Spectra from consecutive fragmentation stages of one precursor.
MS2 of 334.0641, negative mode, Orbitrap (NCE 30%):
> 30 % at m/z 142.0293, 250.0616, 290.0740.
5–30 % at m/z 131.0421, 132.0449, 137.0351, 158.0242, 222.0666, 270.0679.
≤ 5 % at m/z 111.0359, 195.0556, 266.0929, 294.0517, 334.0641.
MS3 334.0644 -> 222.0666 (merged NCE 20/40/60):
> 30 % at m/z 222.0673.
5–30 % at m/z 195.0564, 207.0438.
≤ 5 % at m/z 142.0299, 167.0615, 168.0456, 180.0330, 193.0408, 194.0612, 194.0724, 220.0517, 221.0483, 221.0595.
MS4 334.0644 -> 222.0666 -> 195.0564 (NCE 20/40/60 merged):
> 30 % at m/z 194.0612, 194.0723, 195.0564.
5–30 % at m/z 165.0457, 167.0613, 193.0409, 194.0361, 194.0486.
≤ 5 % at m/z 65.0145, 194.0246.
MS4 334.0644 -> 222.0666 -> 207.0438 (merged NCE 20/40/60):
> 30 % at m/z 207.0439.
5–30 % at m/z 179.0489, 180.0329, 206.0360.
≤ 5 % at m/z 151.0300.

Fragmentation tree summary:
C15H10F2N3O4- -(C2H2F2O3)-> C13H8N3O- -(CHN)-> C12H7N2O-
C15H10F2N3O4- -(C2H2F2O3)-> C13H8N3O- -(CH3)-> C12H5N3O-
How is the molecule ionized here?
[M-H]-
Which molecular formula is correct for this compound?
C15H11F2N3O4
Elucidated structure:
Cn1ncc(C(=O)Nc2ccc3oc(C(=O)O)cc3c2)c1C(F)F
